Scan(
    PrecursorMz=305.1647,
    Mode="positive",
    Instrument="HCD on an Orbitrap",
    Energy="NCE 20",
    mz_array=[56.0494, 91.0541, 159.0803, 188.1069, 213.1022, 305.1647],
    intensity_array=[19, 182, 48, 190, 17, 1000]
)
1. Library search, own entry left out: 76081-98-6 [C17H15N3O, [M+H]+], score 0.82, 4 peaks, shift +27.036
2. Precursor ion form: [M+H]+
3. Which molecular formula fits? C20H20N2O
4. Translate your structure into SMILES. N#CC1OC2(CCN(Cc3ccccc3)CC2)c2ccccc21
